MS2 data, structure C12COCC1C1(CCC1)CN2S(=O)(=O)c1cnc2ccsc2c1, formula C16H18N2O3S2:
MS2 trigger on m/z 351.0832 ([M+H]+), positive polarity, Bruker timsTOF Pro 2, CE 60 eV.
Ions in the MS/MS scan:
80.050 88
92.050 98
123.014 105
124.022 222
134.006 245
135.014 999
136.022 586
152.017 87
